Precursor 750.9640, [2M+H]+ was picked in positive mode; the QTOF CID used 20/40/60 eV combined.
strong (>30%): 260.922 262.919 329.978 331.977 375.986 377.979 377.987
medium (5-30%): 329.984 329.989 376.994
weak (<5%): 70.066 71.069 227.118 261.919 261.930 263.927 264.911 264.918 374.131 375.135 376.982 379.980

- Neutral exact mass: 374.9776
- Suggest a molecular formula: C13H14BrNO5S
- Key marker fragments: 70.066 = pyrrolinium (proline/pyrrolidine immonium)
- Deduced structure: CS(=O)(=O)c1cc(C(=O)N2CCCC2C(=O)O)ccc1Br
